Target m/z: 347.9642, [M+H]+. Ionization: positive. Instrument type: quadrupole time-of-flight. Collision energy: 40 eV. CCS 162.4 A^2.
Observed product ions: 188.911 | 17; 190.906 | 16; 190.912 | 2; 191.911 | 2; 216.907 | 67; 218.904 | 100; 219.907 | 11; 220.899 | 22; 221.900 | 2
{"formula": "C12H11BrClNO4", "smiles": "O=C(c1cc(Br)ccc1Cl)N1CCOC(C(=O)O)C1"}
